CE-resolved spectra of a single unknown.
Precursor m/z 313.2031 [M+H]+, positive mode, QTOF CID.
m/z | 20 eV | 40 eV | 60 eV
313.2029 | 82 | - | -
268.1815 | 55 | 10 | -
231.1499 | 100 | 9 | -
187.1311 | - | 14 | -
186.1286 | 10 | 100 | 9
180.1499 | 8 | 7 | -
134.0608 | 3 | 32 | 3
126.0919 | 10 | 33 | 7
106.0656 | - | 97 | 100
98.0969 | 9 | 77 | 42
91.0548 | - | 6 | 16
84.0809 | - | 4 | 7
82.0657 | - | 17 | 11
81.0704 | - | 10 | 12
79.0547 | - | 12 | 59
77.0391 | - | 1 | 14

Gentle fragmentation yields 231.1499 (C14H19N2O+) as the main ion, while stronger fragmentation makes 106.0656 (C7H8N+) the main ion.
1. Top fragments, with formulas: 268.1815 C17H22N3+, 231.1499 C14H19N2O+, 186.1286 C13H16N+, 134.0608 C8H8NO+, 126.0919 C7H12NO+, 106.0656 C7H8N+, 98.0969 C6H12N+, 91.0548 C7H7+
2. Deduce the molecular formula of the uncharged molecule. C18H24N4O
3. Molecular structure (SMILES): Cc1cnn(CC2CCCCN2C(C(N)=O)c2ccccc2)c1
